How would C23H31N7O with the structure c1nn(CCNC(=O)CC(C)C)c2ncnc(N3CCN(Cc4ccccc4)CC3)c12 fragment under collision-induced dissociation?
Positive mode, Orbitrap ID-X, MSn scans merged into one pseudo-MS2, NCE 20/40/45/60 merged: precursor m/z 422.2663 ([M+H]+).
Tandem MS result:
mz: 44.049, 64.018, 65.038, 91.054, 119.035, 134.071, 147.066, 162.077, 188.093, 295.167, 321.182, 422.266
abundance: 8, 9, 18, 35, 12, 6, 7, 100, 7, 21, 31, 26
